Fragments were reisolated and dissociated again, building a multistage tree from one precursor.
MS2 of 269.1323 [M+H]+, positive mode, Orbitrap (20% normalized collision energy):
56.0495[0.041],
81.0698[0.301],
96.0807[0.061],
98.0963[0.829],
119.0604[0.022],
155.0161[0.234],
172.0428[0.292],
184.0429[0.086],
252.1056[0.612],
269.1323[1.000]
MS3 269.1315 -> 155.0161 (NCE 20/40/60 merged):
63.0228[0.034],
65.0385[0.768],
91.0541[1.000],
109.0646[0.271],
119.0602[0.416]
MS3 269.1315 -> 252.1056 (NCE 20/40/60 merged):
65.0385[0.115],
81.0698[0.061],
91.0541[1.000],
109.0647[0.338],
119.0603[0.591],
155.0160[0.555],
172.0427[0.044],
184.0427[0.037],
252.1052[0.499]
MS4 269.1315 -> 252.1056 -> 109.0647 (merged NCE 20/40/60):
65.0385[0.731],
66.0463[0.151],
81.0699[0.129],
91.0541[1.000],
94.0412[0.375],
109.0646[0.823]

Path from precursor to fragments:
C13H21N2O2S+ -(C6H14N2)-> C7H7O2S+
C13H21N2O2S+ -(H3N)-> C13H18NO2S+
Q: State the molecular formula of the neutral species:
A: C13H20N2O2S
Q: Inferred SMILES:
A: Cc1ccc(S(=O)(=O)NC2CCCCC2N)cc1
